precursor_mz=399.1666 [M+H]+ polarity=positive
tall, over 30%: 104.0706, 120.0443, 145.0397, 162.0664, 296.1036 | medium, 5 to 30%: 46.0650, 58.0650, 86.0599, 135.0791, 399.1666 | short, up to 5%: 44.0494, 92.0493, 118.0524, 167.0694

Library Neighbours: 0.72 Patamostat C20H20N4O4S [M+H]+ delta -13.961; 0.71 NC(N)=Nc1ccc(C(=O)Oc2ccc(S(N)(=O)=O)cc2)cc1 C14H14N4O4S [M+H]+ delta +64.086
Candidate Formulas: C20H22N4O5 (+0.8 ppm), C9H26F3N8O2PS (+1.0 ppm), C17H23FN4O6 (-2.1 ppm), C19H27ClN2O5 (-3.8 ppm); 61 CHNOPSFCl formulas within 5 ppm
Formula: C20H22N4O5
Fragments: 296.1036 C16H14N3O3+, 162.0664 C8H8N3O+, 104.0706 C4H10NO2+
Class: Depsides and depsidones
Name: Camostat Mesilate
Smiles: c1cc(CC(=O)OCC(=O)N(C)C)ccc1OC(=O)c1ccc(N=C(N)N)cc1
Instrument: Orbitrap ID-X
Collision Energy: NCE 20/30/60 merged
